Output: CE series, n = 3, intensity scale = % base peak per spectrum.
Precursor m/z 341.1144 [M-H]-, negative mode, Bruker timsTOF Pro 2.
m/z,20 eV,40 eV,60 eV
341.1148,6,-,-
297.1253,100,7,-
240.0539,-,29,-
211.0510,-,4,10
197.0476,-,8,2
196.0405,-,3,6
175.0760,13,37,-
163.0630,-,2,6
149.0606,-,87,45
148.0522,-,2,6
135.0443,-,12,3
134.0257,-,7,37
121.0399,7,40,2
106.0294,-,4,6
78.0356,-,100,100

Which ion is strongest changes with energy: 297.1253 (C17H17N2O3-) at the low end, 78.0356 (C5H4N-) at the high end.
Formula:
C18H18N2O5
Report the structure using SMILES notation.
CCC(NC(=O)c1cccc(C(=O)O)n1)c1ccc2c(c1)OCCO2
